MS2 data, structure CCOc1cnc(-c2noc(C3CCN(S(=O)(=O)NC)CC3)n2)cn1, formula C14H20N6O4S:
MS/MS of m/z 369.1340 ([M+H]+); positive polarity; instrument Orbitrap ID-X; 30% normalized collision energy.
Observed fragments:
5-30%: 110.0600,174.0221,205.0643,215.0930,258.1350
30-100%: 82.0650,84.0807,112.0756,123.0222,165.0771,177.0694,276.1458
